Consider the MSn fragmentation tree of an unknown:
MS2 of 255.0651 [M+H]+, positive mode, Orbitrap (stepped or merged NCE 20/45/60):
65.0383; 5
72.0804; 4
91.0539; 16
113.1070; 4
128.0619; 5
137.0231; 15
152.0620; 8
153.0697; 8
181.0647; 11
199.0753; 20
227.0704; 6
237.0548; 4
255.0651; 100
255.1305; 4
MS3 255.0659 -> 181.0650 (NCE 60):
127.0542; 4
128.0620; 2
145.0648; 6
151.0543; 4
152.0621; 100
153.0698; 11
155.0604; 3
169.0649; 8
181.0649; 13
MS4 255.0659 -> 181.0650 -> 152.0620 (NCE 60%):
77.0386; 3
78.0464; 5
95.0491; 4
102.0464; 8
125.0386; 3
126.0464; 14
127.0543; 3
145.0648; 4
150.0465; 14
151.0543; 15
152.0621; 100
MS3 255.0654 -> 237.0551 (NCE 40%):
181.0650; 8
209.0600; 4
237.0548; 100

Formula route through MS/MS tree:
C15H11O4+ -(H2O)-> C15H9O3+
- Formula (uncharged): C15H10O4
- Which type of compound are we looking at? Isoflav-2-enes
- Write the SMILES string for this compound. c12ccc(O)cc1occ(-c1ccc(O)cc1)c2=O
- Which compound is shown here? daidzein
- Primary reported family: Fabaceae
